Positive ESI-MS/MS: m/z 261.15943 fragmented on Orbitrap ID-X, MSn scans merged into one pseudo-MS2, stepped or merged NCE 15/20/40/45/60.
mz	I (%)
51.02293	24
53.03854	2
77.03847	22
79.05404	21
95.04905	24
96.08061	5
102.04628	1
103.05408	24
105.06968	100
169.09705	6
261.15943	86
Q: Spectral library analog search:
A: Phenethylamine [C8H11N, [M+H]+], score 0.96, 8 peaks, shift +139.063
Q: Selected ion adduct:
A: [M+H]+
Q: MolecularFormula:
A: C15H20N2O2
Q: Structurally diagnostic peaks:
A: 77.03847 = phenyl
Q: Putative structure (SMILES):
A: O=C1NCC2(CCN(CCc3ccccc3)CC2)O1
Q: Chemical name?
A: fenspiride
